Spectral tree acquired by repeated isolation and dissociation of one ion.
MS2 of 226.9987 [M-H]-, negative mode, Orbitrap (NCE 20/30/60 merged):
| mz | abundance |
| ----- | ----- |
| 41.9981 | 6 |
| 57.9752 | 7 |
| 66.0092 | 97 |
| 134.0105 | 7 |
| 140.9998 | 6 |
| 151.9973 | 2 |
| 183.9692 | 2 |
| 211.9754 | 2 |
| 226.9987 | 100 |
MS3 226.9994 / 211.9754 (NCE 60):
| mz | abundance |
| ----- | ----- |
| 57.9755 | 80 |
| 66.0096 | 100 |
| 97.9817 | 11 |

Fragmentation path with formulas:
C5H3N6O3S-, minus CH3 gives C4N6O3S-
{"formula": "C5H4N6O3S", "class": "Thioethers / Aryl thioethers", "smiles": "CSc1nc2nnc([N+](=O)[O-])c(=O)n2[nH]1", "name": "Riamilovir"}
